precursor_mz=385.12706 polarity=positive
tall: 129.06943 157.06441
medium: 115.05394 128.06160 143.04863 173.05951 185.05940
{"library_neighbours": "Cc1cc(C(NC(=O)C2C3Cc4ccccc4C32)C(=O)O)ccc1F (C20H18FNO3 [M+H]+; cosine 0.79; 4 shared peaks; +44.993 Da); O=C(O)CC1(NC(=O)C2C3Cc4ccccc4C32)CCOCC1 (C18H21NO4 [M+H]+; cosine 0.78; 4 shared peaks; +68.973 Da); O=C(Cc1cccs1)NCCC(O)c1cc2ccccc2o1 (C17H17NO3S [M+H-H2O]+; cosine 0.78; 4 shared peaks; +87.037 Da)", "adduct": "[M+H]+", "formula": "C21H20O7", "precursor_ion": "C21H21O7+", "class": "Lignans, neolignans and related compounds > Lignan lactones", "np_class": "Shikimates and Phenylpropanoids > Lignans > Arylnaphthalene and aryltetralin lignans", "smiles": "COc1cc(C2c3cc4c(cc3CC3COC(=O)C32)OCO4)cc(OC)c1O", "name": "4'-Demethyldeoxypodophyllotoxin", "main_family": "Berberidaceae", "instrument": "Orbitrap ID-X", "collision_energy": "60% (normalized)"}
